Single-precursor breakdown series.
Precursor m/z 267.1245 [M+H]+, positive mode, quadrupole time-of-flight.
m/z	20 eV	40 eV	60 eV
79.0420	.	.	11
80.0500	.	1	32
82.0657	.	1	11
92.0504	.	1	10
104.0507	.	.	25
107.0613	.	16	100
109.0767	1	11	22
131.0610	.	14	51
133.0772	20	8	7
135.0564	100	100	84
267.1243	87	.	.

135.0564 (C7H7N2O+) rules the low-energy spectrum, and 107.0613 (C6H7N2+) rules the high-energy one.
Fragments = 135.0564 C7H7N2O+, 133.0772 C8H9N2+, 131.0610 C8H7N2+, 109.0767 C6H9N2+, 107.0613 C6H7N2+, 92.0504 C6H6N+, 80.0500 C5H6N+, 79.0420 C5H5N+
Formula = C15H14N4O
Smiles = C(C(=O)Nc1cccnc1C)c1c[nH]c2ncccc12
